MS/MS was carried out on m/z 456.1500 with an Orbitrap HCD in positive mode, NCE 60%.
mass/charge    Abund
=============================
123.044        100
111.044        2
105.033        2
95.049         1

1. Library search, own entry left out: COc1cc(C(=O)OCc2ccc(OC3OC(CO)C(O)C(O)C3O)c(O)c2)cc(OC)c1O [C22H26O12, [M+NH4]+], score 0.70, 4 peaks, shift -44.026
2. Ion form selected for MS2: [M+NH4]+
3. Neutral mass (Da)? 438.1162
4. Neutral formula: C20H22O11
5. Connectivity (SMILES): O=C(OCc1ccc(OC2OC(CO)C(O)C(O)C2O)c(O)c1)c1ccc(O)c(O)c1
6. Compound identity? Oreganol
